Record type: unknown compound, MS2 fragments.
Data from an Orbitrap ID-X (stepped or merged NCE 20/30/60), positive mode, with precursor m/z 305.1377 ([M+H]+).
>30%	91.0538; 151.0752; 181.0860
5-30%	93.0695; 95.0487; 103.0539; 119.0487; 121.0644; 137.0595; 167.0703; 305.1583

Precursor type [M+H]+; M(neutral) = 305.1377 - 1.0073 = 304.1304 Da.
5 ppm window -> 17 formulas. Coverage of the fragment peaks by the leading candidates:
C11H21N4O4P +1.3 ppm, 100%
C15H22F2O2S -1.4 ppm, 100%
C17H20O5 -2.1 ppm, 100%
C10H17FN6O4 +2.9 ppm, 100%
C10H20N6O3S -4.4 ppm, 100%
Parsimony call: C17H20O5 (-2.1 ppm, RDBE 8) beats C11H21N4O4P, which covers the fragments equally but needs more heteroatom kinds.
Candidate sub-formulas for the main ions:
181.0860 C10H13O3+, loss of C7H8O2
167.0703 C9H11O3+, loss of C8H10O2
151.0752 C9H11O2+, loss of C8H10O3
137.0595 C8H9O2+, loss of C9H12O3
121.0644 C8H9O+, loss of C9H12O4
119.0487 C8H7O+, loss of C9H14O4
103.0539 C8H7+, loss of C9H14O5
95.0487 C6H7O+, loss of C11H14O4
91.0538 C7H7+, loss of C10H14O5; benzyl/tropylium
Structural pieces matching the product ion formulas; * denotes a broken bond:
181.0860 *CCc1cc(OC)c(O)c(OC)c1
167.0703 *Cc1cc(OC)c(O)c(OC)c1
151.0752 *CCc1ccc(O)c(OC)c1
137.0595 *Cc1ccc(O)c(OC)c1
Which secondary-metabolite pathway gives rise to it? Shikimates and Phenylpropanoids / Stilbenoids
From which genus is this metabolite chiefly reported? Dendrobium
Identified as Dendrophenol (C17H20O5); SMILES: c1(O)c(OC)cc(CCc2ccc(O)c(OC)c2)cc1OC
